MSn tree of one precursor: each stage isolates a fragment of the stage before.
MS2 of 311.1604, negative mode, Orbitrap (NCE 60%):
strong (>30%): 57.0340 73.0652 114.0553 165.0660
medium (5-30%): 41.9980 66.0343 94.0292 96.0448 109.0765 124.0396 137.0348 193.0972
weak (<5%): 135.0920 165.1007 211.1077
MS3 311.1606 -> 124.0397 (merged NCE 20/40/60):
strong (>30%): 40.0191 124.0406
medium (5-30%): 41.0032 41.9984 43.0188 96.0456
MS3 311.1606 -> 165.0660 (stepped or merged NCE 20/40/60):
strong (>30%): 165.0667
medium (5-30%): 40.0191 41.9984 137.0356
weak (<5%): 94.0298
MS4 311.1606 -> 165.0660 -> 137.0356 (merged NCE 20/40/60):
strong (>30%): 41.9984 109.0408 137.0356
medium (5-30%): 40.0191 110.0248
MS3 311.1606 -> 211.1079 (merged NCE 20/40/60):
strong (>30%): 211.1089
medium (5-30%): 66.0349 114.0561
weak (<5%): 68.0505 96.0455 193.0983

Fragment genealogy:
C15H23N2O5- -(C9H17NO3)-> C6H6NO2-
C15H23N2O5- -(C7H14O3)-> C8H9N2O2- -(C2H4)-> C6H5N2O2-
C15H23N2O5- -(C5H8O2)-> C10H15N2O3-
Precursor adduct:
[M-H]-
Write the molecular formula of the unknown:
C15H24N2O5
What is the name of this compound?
Boc-Pro-Pro-OH
Connectivity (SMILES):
CC(C)(C)OC(=O)N1CCCC1C(=O)N1CCCC1C(=O)O
